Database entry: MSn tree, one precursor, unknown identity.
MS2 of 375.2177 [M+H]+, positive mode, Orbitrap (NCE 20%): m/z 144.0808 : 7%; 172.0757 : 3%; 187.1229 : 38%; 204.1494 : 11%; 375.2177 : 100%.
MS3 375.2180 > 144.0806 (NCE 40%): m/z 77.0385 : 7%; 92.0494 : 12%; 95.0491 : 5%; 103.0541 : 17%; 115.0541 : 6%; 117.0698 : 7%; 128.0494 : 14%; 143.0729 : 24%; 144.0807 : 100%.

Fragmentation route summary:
C23H27N4O+ -(C13H17N3O)-> C10H10N+
What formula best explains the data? C23H26N4O. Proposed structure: CC(C)CC(NC(=O)Cc1cn(C)c2ccccc12)c1nc2ccccc2[nH]1.
